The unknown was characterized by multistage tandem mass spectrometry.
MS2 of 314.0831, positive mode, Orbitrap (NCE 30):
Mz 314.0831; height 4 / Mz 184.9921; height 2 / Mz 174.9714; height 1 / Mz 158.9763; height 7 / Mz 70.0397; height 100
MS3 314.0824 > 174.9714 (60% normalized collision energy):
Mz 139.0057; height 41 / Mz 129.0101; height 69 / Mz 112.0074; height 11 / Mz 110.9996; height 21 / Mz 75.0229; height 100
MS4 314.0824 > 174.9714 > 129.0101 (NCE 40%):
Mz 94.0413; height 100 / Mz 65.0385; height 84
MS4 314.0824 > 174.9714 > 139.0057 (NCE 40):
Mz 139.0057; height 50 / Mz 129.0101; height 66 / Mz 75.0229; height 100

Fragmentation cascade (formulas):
C14H18Cl2N3O+ -(C7H13N3)-> C7H5Cl2O+
1. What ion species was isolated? [M+H]+
2. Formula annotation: C14H17Cl2N3O
3. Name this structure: Hexaconazole
4. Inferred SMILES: n1cncn1CC(O)(CCCC)c1ccc(Cl)cc1Cl
